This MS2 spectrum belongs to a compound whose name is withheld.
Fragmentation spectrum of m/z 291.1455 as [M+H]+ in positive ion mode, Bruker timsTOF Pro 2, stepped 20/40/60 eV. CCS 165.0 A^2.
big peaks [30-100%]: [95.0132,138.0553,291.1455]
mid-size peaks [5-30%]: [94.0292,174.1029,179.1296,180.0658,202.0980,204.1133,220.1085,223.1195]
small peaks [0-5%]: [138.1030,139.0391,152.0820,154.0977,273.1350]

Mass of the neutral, [M+H]+ basis: 291.1455 - 1.0073 = 290.1382 Da
Only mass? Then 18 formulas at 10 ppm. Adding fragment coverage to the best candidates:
C14H18N4O3 +1.1 ppm, 100%
C9H19ClN8O +4.1 ppm, 100%
C12H23N2O4P -4.6 ppm, 97%
C8H19N8O2P +4.7 ppm, 100%
Coverage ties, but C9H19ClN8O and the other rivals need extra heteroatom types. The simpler C14H18N4O3 is right (+1.1 ppm; RDBE 8).
Taking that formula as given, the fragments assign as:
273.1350 C14H17N4O2+, loss of water (H2O)
223.1195 C10H15N4O2+, loss of C4H4O
180.0658 C9H10NO3+, loss of C5H9N3
179.1296 C9H15N4+, loss of C5H4O3
154.0977 C7H12N3O+, loss of C7H7NO2
139.0391 C7H7O3+, loss of C7H12N4
138.0553 C7H8NO2+, loss of C7H11N3O
95.0132 C5H3O2+, loss of C9H16N4O
94.0292 C5H4NO+, loss of C9H15N3O2
Final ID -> CCCc1n[nH]c(C2CN(C(=O)c3ccco3)CCO2)n1 | C14H18N4O3
